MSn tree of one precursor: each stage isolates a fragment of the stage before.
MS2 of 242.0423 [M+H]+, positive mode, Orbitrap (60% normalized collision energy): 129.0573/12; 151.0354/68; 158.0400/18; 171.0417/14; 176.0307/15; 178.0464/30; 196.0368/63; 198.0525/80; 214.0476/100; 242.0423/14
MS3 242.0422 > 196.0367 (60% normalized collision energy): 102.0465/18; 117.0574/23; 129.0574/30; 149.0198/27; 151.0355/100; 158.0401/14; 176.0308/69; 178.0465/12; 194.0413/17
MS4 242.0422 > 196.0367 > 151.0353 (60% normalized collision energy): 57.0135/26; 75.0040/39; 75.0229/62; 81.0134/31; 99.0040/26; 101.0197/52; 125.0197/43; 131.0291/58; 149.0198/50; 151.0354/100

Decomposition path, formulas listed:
C11H7F3NO2+ -(CH2O2)-> C10H5F3N+ -(CFN)-> C9H5F2+
What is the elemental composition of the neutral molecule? C11H6F3NO2. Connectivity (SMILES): O=C(O)c1cncc2c(C(F)(F)F)cccc12. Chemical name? 8-(Trifluoromethyl)isoquinoline-4-carboxylic acid.
